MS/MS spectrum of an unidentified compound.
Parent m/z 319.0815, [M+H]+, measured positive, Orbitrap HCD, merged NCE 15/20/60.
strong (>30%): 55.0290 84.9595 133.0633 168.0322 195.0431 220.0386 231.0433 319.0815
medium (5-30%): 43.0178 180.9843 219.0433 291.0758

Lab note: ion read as [M+H]+, so M = 319.0815 - 1.0073 = 318.0742 Da.
formula_candidates=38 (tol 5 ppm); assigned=C12H11ClN8O; error=-0.7 ppm; rdbe=11
Taking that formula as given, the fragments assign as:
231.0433 C11H8ClN4+, loss of CH4N4O
220.0386 C9H7ClN5+, loss of C3H5N3O
219.0433 C10H8ClN4+, loss of C2H4N4O
195.0431 C8H8ClN4+, loss of C4H4N4O
43.0178 C2H3O+, loss of C10H9ClN8
Fragment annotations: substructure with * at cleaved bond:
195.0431 *Nc1cc(Cl)ccc1-n1cncn1
These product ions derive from O=C(CCn1cnnn1)Nc1cc(Cl)ccc1-n1cncn1, molecular formula C12H11ClN8O.
